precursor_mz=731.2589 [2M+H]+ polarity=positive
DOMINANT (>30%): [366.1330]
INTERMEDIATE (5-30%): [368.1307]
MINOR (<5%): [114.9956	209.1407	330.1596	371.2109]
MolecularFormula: C16H20ClN5O3
Best-matching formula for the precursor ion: C32H41Cl2N10O6+
Major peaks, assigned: 366.1330 C16H21ClN5O3+
Translate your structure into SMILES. c1(=O)[nH]nc(C2C(C3CC3)CCN2C(=O)NCc2ccc(Cl)o2)n1C
Instrument: Bruker timsTOF Pro 2
Collision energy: 20 eV
Collision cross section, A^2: 247.3
